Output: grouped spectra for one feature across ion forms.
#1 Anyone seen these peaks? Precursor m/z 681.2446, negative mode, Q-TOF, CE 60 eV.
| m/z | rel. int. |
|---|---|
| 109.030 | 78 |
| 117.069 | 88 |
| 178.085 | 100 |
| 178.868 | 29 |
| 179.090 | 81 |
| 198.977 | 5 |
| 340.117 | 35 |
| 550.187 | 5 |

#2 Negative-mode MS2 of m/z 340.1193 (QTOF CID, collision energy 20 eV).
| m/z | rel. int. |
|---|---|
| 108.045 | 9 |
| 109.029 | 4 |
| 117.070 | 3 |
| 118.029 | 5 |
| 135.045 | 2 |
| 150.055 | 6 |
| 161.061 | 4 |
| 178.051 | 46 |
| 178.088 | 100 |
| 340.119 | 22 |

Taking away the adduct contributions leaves 341.1259 from 681.2446 as [2M-H]-; 341.1266 from 340.1193 as [M-H]-.
Top-ranked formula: C19H19NO5
Product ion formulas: from the [2M-H]- precursor, 340.117 C19H18NO5-, 117.069 C9H9-, 109.030 C6H5O2-
Resolved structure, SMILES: Cc1cccc(C(CC(=O)O)NC(=O)C2COc3ccccc3O2)c1
What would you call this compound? 3-[(2,3-dihydro-1,4-benzodioxin-2-yl)formamido]-3-(3-methylphenyl)propanoic acid
